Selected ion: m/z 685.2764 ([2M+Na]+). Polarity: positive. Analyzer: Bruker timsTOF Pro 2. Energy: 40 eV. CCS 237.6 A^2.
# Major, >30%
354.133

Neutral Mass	331.1433
Formula	C19H17N5O
Fragments	354.133 C19H17N5NaO+
Rdbe	14
